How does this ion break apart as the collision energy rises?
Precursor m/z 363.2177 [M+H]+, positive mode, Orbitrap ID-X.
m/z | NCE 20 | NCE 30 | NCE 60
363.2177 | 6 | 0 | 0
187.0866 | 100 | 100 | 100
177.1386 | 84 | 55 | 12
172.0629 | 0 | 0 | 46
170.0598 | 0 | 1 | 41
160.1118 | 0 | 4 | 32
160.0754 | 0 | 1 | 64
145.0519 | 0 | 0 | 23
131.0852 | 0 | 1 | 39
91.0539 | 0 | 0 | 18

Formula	C22H26N4O
Smiles	COc1ccc(-c2[nH]ncc2CN2CC(CN)C(c3ccccc3)C2)cc1
